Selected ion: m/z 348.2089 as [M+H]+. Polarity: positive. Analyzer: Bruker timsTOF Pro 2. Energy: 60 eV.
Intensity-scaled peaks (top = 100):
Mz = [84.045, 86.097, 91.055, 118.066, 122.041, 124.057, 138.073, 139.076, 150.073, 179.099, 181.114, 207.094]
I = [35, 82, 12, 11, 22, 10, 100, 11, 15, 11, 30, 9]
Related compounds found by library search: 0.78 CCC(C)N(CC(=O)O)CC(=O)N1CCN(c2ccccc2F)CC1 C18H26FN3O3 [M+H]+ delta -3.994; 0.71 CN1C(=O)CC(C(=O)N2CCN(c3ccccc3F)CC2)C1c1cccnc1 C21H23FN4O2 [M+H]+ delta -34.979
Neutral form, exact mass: 347.2009
Which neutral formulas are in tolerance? C11H28ClF2N7O (+1.2 ppm), C19H26FN3O2 (+2.1 ppm), C14H26F5N3O (+5.8 ppm); 29 CHNOPSFCl formulas within 10 ppm
Best-fit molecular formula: C19H26FN3O2
Q: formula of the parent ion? C19H27FN3O2+
What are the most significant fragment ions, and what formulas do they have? 181.114 C10H14FN2+; 179.099 C10H12FN2+; 150.073 C9H9FN+; 138.073 C8H9FN+; 124.057 C7H7FN+; 122.041 C7H5FN+; 86.097 C5H12N+; 84.045 C4H6NO+
Proposed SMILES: C1(=O)CC(C(=O)N2CCN(c3ccccc3F)CC2)CN1CC(C)C
